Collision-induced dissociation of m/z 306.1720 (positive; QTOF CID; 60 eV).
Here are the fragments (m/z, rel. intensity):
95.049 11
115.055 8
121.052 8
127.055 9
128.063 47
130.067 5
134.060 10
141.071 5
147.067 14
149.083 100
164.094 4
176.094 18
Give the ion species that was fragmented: [M+H]+. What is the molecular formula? C18H19N5. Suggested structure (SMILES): CCc1nnc2ccc(N3CC4CCC3c3ccccc34)nn12.
